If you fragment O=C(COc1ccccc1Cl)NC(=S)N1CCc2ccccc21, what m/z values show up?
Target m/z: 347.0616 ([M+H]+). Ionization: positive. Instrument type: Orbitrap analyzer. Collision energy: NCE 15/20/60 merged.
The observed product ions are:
strong (>30%): 128.0492 146.0598 162.0369
medium (5-30%): 120.0804 219.0589 347.0633
weak (<5%): 118.0649 145.0758
